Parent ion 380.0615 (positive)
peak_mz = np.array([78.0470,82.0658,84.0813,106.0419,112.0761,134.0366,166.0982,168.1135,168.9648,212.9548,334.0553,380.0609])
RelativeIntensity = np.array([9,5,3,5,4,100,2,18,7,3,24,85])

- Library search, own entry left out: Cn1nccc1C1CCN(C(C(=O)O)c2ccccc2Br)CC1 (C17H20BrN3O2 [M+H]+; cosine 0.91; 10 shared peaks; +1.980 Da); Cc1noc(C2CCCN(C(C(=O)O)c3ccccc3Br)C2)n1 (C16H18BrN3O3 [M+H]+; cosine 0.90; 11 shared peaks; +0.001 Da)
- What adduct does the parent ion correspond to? [M+H]+
- Monoisotopic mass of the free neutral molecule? 379.0532
- Formula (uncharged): C16H18BrN3O3
- What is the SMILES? Cc1noc(C2CCN(C(C(=O)O)c3ccccc3Br)CC2)n1
- Which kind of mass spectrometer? Bruker timsTOF Pro 2
- Which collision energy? 20/40/60 eV combined
- CCS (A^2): 175.1
